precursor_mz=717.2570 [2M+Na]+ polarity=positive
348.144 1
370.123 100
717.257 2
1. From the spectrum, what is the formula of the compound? C19H19F2NO3
2. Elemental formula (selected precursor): C38H38F4N2NaO6+
3. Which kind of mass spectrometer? Bruker timsTOF Pro 2
4. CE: 20 eV
5. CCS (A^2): 251.7
